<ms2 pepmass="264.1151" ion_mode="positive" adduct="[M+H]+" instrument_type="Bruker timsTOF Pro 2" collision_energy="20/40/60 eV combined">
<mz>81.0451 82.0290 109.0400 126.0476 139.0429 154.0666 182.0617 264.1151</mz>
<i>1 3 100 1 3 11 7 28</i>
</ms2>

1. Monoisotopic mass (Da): 263.1070
2. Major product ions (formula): 182.0617 C9H9FNO2+, 154.0666 C8H9FNO+, 109.0400 C5H5N2O+
3. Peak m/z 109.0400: C5H5N2O+
4. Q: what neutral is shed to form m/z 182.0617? C4H6N2
5. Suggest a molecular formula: C13H14FN3O2
6. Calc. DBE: 8
7. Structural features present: amide, methoxy, benzene ring, pyrazole, aryl fluoride
8. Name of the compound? N-(3-fluoro-4-methoxyphenyl)-N,1-dimethyl-1H-pyrazole-4-carboxamide
9. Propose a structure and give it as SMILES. O=C(c1cnn(C)c1)N(C)c1ccc(OC)c(F)c1
